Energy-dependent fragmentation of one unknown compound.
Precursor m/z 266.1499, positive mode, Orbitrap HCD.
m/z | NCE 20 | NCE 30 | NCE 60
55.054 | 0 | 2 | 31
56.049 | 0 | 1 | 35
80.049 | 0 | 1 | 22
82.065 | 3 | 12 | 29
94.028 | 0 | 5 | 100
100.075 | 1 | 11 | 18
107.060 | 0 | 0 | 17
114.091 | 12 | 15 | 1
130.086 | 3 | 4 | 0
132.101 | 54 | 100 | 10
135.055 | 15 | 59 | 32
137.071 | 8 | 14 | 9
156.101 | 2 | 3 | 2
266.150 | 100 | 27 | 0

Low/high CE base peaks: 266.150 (C13H20N3O3+) / 94.028 (C5H4NO+).
adduct: [M+H]+
fragments: 137.071 C7H9N2O+, 135.055 C7H7N2O+, 132.101 C6H14NO2+, 114.091 C6H12NO+, 107.060 C6H7N2+, 100.075 C5H10NO+, 94.028 C5H4NO+, 82.065 C5H8N+
formula: C13H19N3O3
smiles: COC1CC(CO)N(C(=O)c2cnc(C)nc2C)C1
